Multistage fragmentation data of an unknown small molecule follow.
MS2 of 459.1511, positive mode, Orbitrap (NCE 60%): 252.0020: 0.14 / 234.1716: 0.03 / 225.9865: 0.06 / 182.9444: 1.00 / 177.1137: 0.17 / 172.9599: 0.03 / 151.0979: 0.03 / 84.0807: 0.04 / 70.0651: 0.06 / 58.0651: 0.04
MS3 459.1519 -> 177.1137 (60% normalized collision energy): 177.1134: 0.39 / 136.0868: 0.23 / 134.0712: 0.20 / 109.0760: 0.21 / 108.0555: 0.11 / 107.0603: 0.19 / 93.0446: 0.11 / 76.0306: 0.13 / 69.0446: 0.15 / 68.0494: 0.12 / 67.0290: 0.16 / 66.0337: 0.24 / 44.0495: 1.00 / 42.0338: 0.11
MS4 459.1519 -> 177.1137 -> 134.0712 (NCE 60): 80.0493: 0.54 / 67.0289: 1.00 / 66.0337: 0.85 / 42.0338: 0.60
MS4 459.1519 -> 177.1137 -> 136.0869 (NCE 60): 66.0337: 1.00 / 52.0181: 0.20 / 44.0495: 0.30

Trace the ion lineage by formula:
C21H28BrN6O+ -(C12H15BrN2O)-> C9H13N4+ -(C2H5N)-> C7H8N3+
C21H28BrN6O+ -(C12H15BrN2O)-> C9H13N4+ -(C2H3N)-> C7H10N3+
Adduct: [M+H]+
Formula: C21H27BrN6O
Smiles: Cc1cc(N2CCN(C)CC2)nc(N2CCN(C(=O)c3ccc(Br)cc3)CC2)n1
